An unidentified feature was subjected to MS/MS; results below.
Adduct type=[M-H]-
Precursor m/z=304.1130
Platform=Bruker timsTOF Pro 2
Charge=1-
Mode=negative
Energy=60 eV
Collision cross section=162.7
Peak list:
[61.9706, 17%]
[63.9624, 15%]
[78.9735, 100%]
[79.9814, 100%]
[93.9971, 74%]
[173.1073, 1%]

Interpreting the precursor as [M-H]- gives M = 304.1130 + 1.0073, i.e. 305.1203 Da.
10 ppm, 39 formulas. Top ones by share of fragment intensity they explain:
C15H19N3O2S +1.6 ppm, 100%
C12H20FN3O3S -2.2 ppm, 100%
C13H24NO3PS -3.9 ppm, 100%
C12H23N3O2S2 -9.5 ppm, 100%
The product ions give C15H19N3O2S and C12H23N3O2S2 the same support; formula: C15H19N3O2S (+1.6 ppm, RDBE 8).
Peak-by-peak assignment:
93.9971 CH4NO2S-, loss of C14H14N2
79.9814 H2NO2S-, loss of C15H16N2
78.9735 HNO2S-, loss of C15H17N2
63.9624 O2S-, loss of C15H18N3
61.9706 NOS-, loss of C15H18N2O
Q: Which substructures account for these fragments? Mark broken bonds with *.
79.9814 *NS(*)(=O)=O
78.9735 *NS(*)(=O)=O
Verdict: 3-cyano-N-[2-(7-methyl-1H-indol-3-yl)ethyl]propane-1-sulfonamide, formula C15H19N3O2S, SMILES Cc1cccc2c(CCNS(=O)(=O)CCCC#N)c[nH]c12.
